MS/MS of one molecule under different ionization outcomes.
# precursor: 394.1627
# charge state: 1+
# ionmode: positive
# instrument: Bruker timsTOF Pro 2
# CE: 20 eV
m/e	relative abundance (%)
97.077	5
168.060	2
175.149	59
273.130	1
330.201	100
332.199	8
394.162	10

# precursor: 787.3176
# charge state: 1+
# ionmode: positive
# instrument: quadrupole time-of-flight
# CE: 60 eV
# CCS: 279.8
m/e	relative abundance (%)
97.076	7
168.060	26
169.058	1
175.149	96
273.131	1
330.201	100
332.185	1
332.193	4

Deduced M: 393.1554 from 394.1627 as [M+H]+, 393.1552 from 787.3176 as [2M+H]+.
1. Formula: C19H27N3O2S2
2. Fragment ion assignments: from the [2M+H]+ precursor, 175.149 C13H19+
3. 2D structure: C1CCCN1c1nnc(S(=O)(=O)Cc2c(C)cc(C(C)(C)C)cc2C)s1
4. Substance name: 2-[(4-tert-butyl-2,6-dimethylphenyl)methanesulfonyl]-5-(pyrrolidin-1-yl)-1,3,4-thiadiazole
